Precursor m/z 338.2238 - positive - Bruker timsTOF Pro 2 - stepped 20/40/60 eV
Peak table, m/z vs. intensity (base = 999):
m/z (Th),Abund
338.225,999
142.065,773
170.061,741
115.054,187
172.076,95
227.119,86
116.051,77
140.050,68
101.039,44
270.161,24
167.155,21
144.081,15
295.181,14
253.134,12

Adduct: [M+H]+
Candidate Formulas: C18H28FN3O2 (-0.1 ppm), C19H32NO2P (-1.6 ppm), C21H27N3O (+3.3 ppm), C17H33ClFNO2 (-5.5 ppm), C16H27F4N3 (+7.2 ppm); 16 CHNOPSFCl formulas within 10 ppm
Formula: C21H27N3O
Precursor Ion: C21H28N3O+
Fragments: 172.076 C11H10NO+; 170.061 C11H8NO+; 142.065 C10H8N+
Smiles: Cc1nc2ccccc2cc1C(=O)N1CCCN(C2CCCC2)CC1
